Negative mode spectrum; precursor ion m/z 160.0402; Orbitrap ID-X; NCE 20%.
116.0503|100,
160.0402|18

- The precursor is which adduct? [M-H]-
- Exact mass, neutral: 161.0477
- Which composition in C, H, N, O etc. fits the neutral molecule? C9H7NO2
- For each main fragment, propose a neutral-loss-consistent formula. 116.0503 C8H6N-
- Class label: Organoheterocyclic compounds > Indoles and derivatives
- Structural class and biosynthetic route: Alkaloids / Tryptophan alkaloids / Simple indole alkaloids
- Moieties: carboxylic acid, benzene ring, indole
- Exam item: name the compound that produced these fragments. Indole-3-carboxylic acid
- Resolved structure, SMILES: O=C(O)c1c[nH]c2ccccc12
- Which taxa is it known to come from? Streptomyces mutabilis, Taraxacum mongolicum, Taraxacum formosanum, Streptomyces tendae and others
